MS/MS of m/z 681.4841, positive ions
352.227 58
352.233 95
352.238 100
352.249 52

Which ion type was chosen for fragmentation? [2M+Na]+. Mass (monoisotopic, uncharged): 329.2467. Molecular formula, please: C20H31N3O. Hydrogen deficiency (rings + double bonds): 7. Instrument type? Bruker timsTOF Pro 2. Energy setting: 20 eV. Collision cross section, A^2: 270.4.
